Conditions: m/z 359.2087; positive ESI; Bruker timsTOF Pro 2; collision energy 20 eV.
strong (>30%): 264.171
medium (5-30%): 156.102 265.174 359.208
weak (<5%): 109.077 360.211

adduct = [M+H]+
candidate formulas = C19H26N4O3 (+2.6 ppm), C10H31N8O2PS (-3.9 ppm), C14H26F4N4O2 (+6.2 ppm), C12H31FN6OS2 (+8.2 ppm); 43 CHNOPSFCl formulas within 10 ppm
formula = C19H26N4O3
fragments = 264.171 C14H22N3O2+; 156.102 C8H14NO2+
rdbe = 9
groups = amide; methoxy; pyridine; pyrrolidine; pyrazole
smiles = COC1CC(COc2cccnc2)N(C(=O)CCc2c(C)n[nH]c2C)C1
